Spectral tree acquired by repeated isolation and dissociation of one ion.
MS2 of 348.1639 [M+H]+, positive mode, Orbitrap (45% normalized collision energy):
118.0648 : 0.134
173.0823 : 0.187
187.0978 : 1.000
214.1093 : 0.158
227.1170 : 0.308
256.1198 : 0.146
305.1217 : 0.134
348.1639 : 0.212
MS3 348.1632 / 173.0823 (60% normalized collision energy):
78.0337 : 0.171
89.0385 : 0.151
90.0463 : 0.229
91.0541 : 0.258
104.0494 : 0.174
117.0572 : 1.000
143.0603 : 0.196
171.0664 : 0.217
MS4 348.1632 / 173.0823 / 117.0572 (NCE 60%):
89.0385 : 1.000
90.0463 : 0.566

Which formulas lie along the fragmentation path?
C17H20F2N5O+, minus C8H11F2NO gives C9H9N4+
1. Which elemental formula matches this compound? C17H19F2N5O
2. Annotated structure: C=CCC(F)(F)C(=O)N1CCN(c2cc(-c3cccnc3)[nH]n2)CC1
